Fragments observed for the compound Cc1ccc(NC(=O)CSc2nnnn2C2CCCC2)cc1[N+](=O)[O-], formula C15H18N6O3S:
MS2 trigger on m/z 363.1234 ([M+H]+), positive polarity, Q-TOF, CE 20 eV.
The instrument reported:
Tall (30-100%): 143.003 [C3H3N4OS+] 179.040 [C7H7N4S+] 183.023 197.039 [C8H9N2O2S+] 225.033 [C9H9N2O3S+] 295.061 [C10H11N6O3S+] 363.124 [C15H19N6O3S+]. Medium (5-30%): 151.045 153.066 [C7H9N2O2+] 180.038 211.065 [C8H11N4OS+] 252.044.
